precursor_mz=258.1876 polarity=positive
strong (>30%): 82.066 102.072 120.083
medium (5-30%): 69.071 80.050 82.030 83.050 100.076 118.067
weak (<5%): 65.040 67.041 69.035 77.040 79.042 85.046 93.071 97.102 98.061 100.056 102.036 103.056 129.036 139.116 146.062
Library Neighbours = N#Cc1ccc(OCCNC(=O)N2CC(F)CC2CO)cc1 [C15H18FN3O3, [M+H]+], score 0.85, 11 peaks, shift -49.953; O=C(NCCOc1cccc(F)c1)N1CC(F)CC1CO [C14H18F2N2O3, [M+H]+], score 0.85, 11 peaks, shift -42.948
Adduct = [M+H-H2O]+
Neutral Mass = 275.1897
Formula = C14H26FNO3
Name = 1-[(2S,4S)-4-fluoro-2-(hydroxymethyl)pyrrolidin-1-yl]-3-hydroxy-3-propylhexan-1-one
Smiles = CCCC(O)(CCC)CC(=O)N1CC(F)CC1CO
Instrument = Bruker timsTOF Pro 2
Collision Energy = 40 eV
